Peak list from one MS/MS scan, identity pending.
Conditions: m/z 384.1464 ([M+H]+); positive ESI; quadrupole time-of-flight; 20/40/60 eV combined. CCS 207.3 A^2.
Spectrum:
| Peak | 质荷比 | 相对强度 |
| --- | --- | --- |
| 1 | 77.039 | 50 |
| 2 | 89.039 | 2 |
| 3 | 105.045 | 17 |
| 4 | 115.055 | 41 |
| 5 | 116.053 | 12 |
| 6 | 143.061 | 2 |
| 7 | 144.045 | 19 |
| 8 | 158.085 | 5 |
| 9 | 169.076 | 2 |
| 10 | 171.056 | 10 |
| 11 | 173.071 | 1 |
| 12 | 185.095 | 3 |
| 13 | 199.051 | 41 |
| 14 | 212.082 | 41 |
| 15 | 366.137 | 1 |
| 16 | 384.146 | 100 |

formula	C22H17N5O2
rdbe	17
smiles	Cc1nccc(-c2cccc(NC(=O)c3ccc(=O)n(-c4ccccc4)n3)c2)n1
